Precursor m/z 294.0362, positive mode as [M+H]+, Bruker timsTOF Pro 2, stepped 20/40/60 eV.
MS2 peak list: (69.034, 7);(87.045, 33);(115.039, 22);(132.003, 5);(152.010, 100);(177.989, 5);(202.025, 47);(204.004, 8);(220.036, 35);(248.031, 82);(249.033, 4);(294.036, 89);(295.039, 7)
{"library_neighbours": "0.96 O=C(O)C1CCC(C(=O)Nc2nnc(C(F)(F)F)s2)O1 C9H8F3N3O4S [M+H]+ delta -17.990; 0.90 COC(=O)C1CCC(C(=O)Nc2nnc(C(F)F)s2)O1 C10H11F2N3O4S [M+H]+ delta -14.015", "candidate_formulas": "C9H9F2N3O4S (+2.5 ppm), C9H12FN3O3S2 (-5.1 ppm), C17H8FNOS (-7.3 ppm); 61 CHNOPSFCl formulas within 10 ppm", "formula": "C9H9F2N3O4S", "fragments": "248.031 C8H8F2N3O2S+, 115.039 C5H7O3+, 87.045 C4H7O2+", "groups": "carboxylic acid, amide", "smiles": "O=C(O)C1CCC(C(=O)Nc2nnc(C(F)F)s2)O1", "name": "(2R,5S)-5-{[5-(difluoromethyl)-1,3,4-thiadiazol-2-yl]carbamoyl}oxolane-2-carboxylic acid"}
